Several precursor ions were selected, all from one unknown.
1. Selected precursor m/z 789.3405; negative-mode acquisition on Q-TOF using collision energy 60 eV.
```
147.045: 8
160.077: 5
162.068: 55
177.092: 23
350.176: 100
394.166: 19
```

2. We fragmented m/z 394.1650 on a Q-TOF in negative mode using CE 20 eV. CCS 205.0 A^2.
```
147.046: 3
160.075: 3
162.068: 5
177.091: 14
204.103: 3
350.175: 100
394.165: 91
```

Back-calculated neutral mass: 395.1739 from 789.3405 as [2M-H]-; 395.1723 from 394.1650 as [M-H]-.
formula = C23H25NO5
fragments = from the [M-H]- precursor, 350.175 C22H24NO3-, 177.091 C11H13O2-, 162.068 C10H10O2-
smiles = COc1cc2c(cc1OC)C(CC(=O)O)N(C(=O)c1ccc3c(c1)CCC3)CC2
